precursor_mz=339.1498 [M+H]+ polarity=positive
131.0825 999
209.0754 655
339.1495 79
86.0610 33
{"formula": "C15H22N4O3S", "rdbe": "7", "smiles": "C1(C(N)=O)CN(C(=O)Nc2ncc(C3CCCCC3)s2)CCO1", "name": "N4-(5-cyclohexyl-1,3-thiazol-2-yl)morpholine-2,4-dicarboxamide", "instrument": "Bruker timsTOF Pro 2", "collision_energy": "20 eV", "ccs": "180.9"}
